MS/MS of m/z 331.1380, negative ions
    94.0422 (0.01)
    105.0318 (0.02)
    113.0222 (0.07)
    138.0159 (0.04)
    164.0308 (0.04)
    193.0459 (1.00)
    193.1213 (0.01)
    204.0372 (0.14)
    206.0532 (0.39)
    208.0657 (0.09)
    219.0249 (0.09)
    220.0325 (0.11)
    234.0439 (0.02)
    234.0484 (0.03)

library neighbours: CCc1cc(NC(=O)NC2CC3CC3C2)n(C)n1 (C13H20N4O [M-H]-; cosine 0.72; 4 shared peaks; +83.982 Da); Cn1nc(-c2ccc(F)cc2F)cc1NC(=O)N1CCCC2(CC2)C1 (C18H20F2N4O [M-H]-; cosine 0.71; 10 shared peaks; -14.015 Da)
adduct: [M-H]-
neutral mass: 332.1449
candidate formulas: C12H24N6OS2 (-0.1 ppm), C17H18F2N4O (+1.2 ppm), C12H18F6N4 (+5.1 ppm), C10H15F3N10 (+5.9 ppm); 53 CHNOPSFCl formulas within 10 ppm
formula: C17H18F2N4O
fragments: 220.0325 C10H4F2N3O-, 206.0532 C10H6F2N3-, 204.0372 C10H4F2N3-, 164.0308 C9H4F2N-, 113.0222 C6H3F2-
smiles: C1C2CCCN(C(=O)Nc3cc(-c4cc(F)cc(F)c4)nn3C)C12
instrument: Bruker timsTOF Pro 2
collision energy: 60 eV
ccs: 182.9
